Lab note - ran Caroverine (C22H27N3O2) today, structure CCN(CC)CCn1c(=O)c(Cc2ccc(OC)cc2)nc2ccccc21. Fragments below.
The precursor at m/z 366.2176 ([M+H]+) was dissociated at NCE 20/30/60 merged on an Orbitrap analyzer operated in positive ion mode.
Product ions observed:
m/z 44.0495, intensità 0.02 (C2H6N+) / m/z 72.0806, intensità 0.05 (C4H10N+) / m/z 100.1118, intensità 0.17 (C6H14N+) / m/z 118.0650, intensità 0.04 / m/z 121.0647, intensità 0.44 (C8H9O+) / m/z 135.0804, intensità 0.02 / m/z 157.0759, intensità 0.10 (C10H9N2+) / m/z 172.0632, intensità 0.04 (C10H8N2O+) / m/z 185.0708, intensità 0.02 (C11H9N2O+) / m/z 194.0838, intensità 0.03 / m/z 222.0787, intensità 0.05 (C14H10N2O+) / m/z 249.1020, intensità 0.04 (C16H13N2O+) / m/z 250.1098, intensità 0.03 (C16H14N2O+) / m/z 278.1049, intensità 0.08 (C17H14N2O2+) / m/z 293.1282, intensità 1.00 (C18H17N2O2+) / m/z 366.2173, intensità 0.15 (C22H28N3O2+)
